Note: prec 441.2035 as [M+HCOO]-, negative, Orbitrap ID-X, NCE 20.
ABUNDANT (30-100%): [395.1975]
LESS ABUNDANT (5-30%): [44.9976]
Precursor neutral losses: CH2O2 (formic acid from the adduct) to 395.1975. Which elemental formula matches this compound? C23H28N2O4. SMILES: CCCCOc1ccc(C(=O)Nc2ccc(OC)c(N3CCCCC3=O)c2)cc1.
